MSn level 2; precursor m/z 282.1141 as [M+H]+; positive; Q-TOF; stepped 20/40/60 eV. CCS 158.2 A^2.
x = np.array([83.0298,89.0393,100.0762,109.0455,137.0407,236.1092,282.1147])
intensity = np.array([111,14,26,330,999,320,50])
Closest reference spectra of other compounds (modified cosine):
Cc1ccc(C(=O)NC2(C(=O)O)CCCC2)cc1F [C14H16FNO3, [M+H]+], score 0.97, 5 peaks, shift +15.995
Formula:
C14H16FNO4
Determine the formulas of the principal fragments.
236.1092 C13H15FNO2+; 137.0407 C8H6FO+; 109.0455 C7H6F+
Molecular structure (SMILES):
Cc1ccc(F)c(C(=O)N2CCOC(C)(C(=O)O)C2)c1
Give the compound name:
4-(2-fluoro-5-methylbenzoyl)-2-methylmorpholine-2-carboxylic acid
